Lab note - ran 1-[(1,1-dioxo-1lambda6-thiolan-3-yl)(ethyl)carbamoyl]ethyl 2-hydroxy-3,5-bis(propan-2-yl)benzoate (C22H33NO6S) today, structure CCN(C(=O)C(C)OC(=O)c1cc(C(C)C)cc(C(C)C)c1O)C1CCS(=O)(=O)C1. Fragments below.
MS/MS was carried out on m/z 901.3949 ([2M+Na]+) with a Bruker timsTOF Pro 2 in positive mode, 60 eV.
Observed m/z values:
>30%: 205.123 [C13H17O2+], 258.078 [C9H17NNaO4S+]
5-30%: 227.105 [C13H16NaO2+], 462.193 [C22H33NNaO6S+]
<5%: 260.068, 260.073
